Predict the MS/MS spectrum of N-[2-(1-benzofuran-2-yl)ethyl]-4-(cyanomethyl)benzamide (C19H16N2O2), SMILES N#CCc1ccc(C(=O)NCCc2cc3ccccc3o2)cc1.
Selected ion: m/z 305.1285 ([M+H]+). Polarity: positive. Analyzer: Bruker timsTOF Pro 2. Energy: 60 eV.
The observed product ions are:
89.0394 142 C7H5+
91.0546 494 C7H7+
115.0548 999 C9H7+
117.0706 604 C9H9+
127.0547 151 C10H7+
145.0650 38 C10H9O+
CCS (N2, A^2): 179.0
